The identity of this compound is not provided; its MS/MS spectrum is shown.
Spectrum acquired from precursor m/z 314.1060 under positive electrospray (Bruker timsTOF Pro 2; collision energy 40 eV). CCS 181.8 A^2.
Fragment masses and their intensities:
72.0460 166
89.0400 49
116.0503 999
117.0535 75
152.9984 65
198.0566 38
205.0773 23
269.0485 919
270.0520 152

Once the [M+H]+ adduct is accounted for, M = 314.1060 - 1.0073 = 313.0987 Da.
Taking C17H16ClN3O from the 46 candidates at 10 ppm (+1.7 ppm error, RDBE 11).
Which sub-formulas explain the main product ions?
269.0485 C15H10ClN2O+, loss of dimethylamine or ethylamine (C2H7N)
198.0566 C9H11ClN2O+, loss of C8H6N
152.9984 C7H4ClNO+, loss of C10H13N2
116.0503 C8H6N+, loss of C9H11ClN2O
89.0400 C7H5+, loss of C10H12ClN3O
72.0460 C3H6NO+, loss of C14H11ClN2
Proposed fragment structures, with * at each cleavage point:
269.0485 *C(=O)c1ccc(NCc2ccc(C#N)cc2)cc1Cl
198.0566 *Nc1ccc(C(=O)N(C)C)c(Cl)c1
152.9984 *Nc1ccc(C(*)=O)c(Cl)c1
116.0503 *Cc1ccc(C#N)cc1
Solution: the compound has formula C17H16ClN3O and SMILES CN(C)C(=O)c1ccc(NCc2ccc(C#N)cc2)cc1Cl.
